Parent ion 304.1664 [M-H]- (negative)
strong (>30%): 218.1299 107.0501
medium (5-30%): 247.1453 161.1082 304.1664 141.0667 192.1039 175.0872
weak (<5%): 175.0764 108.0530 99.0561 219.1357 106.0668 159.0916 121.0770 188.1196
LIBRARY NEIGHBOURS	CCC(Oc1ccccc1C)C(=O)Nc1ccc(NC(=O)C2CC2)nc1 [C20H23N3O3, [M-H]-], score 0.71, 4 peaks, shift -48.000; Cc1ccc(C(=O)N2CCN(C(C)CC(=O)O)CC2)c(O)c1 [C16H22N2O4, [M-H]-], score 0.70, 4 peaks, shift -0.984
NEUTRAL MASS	305.1739
FORMULA	C16H23N3O3
SMILES	c1ccc(OC(CC)C(=O)N2CC(NC(=O)NC)C2)c(C)c1
INSTRUMENT	Bruker timsTOF Pro 2
COLLISION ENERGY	20 eV
CCS	174.3
